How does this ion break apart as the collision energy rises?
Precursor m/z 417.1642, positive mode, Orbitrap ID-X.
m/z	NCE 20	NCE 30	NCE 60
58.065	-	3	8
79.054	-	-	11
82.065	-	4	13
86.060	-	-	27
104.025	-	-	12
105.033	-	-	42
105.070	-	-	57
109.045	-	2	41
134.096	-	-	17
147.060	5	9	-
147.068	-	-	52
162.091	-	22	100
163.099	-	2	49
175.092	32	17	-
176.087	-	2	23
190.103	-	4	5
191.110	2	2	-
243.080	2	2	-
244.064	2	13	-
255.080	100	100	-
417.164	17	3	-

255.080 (C11H15N2O3S+) dominates at low energy and 162.091 (C10H12NO+) at high energy.
1. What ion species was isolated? [M+H-H2O]+
2. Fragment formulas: 255.080 C11H15N2O3S+, 176.087 C11H11FN+, 175.092 C12H12F+, 163.099 C10H13NO+, 162.091 C10H12NO+, 147.068 C9H9NO+, 134.096 C9H12N+, 109.045 C7H6F+
3. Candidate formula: C22H27FN2O4S
4. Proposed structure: C1(O)(Cc2ccccc2F)CCN(S(=O)(=O)c2cccc(C(=O)N(C)CC)c2)CC1
5. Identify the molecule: N-ethyl-3-({4-[(2-fluorophenyl)methyl]-4-hydroxypiperidin-1-yl}sulfonyl)-N-methylbenzamide
